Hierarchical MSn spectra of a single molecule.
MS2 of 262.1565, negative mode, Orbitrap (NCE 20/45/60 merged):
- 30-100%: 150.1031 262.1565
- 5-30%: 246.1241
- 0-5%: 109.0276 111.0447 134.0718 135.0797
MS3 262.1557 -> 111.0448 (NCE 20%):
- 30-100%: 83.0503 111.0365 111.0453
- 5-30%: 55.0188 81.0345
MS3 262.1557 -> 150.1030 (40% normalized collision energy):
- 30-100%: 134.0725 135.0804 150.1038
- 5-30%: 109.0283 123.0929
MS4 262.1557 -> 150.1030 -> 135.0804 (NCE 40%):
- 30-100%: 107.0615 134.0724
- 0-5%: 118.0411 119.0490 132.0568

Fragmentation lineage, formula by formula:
C14H20N3O2- -(C8H13N3)-> C6H7O2-
C14H20N3O2- -(C6H8O2)-> C8H12N3- -(CH3)-> C7H9N3-
1. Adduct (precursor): [M-H]-
2. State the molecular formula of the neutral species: C14H21N3O2
3. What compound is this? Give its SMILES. c1(NC(=O)C2CCOCC2)cnc(C(C)(C)C)nc1
